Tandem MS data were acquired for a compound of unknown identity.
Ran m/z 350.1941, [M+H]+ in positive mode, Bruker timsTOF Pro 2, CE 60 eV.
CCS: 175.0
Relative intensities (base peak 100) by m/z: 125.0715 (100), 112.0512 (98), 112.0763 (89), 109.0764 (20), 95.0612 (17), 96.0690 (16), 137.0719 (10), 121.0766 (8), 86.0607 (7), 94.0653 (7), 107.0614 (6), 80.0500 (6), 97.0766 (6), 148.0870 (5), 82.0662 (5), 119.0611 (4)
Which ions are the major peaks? 125.0715 C6H9N2O+; 112.0763 C6H10NO+; 112.0512 C4H6N3O+; 109.0764 C6H9N2+; 95.0612 C5H7N2+
Deduce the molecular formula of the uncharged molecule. C15H23N7O3
Write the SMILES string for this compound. CN1CCOC(CNC(=O)Cn2ncn(C)c2=O)C1c1ccnn1C
